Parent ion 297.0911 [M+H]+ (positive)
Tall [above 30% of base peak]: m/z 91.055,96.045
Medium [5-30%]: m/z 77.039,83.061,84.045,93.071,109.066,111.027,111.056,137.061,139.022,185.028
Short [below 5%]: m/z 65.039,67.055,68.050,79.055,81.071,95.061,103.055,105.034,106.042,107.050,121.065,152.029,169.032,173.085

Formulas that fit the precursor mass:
C7H15F3N2O7 (+2.3 ppm), C13H16N2O4S (+2.5 ppm), C18H13FO3 (-3.5 ppm), C6H16F3N4O4P (-7.8 ppm); 48 CHNOPSFCl formulas within 10 ppm
Provide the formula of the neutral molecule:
C13H16N2O4S
What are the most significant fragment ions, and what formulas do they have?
111.056 C5H7N2O+; 96.045 C5H6NO+; 91.055 C7H7+; 83.061 C4H7N2+; 77.039 C6H5+
Equivalents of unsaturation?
7
Compound:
2-methoxy-5-methyl-N-[(4-methyl-1,3-oxazol-5-yl)methyl]benzene-1-sulfonamide
Elucidated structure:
COc1ccc(C)cc1S(=O)(=O)NCc1ocnc1C
Instrument:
Bruker timsTOF Pro 2
Energy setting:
40 eV
CCS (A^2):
170.0
